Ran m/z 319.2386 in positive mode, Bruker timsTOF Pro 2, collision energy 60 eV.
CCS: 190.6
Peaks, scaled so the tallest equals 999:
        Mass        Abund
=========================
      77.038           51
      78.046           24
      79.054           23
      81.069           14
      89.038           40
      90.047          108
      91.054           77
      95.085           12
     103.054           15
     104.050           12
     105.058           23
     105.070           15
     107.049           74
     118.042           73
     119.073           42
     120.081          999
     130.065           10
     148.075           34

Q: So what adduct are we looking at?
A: [M+H]+
Q: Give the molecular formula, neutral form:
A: C19H30N2O2
Q: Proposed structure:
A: O1CCC(NCc2ccc(C(=O)NC)cc2)CC1C(CC)CC
